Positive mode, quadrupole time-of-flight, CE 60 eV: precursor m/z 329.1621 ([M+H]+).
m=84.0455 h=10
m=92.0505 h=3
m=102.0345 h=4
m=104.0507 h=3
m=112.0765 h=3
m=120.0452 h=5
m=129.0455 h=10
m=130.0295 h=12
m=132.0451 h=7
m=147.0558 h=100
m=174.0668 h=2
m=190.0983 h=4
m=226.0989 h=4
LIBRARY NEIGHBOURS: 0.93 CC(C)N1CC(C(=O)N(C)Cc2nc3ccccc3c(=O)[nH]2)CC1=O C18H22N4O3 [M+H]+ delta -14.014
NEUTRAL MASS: 328.1535
FORMULA: C17H20N4O3
SMILES: CCN1CC(C(=O)N(C)Cc2nc3ccccc3c(=O)[nH]2)CC1=O
